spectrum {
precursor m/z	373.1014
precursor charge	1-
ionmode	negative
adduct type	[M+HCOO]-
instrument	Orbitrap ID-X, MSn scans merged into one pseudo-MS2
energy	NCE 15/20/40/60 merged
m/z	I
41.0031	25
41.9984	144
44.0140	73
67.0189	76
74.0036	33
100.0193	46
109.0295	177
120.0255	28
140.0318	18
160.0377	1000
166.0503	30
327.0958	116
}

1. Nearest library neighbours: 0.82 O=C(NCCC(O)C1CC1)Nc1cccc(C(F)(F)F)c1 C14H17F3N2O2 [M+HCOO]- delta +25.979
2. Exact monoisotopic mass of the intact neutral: 328.1035
3. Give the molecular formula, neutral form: C15H15F3N2O3
4. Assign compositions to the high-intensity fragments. 327.0958 C15H14F3N2O3-; 166.0503 C8H8NO3-; 160.0377 C7H5F3N-; 109.0295 C6H5O2-; 100.0193 C7H2N-; 67.0189 C4H3O-; 44.0140 CH2NO-; 41.9984 CNO-
5. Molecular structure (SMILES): O=C(NCCC(O)c1ccco1)Nc1ccc(C(F)(F)F)cc1
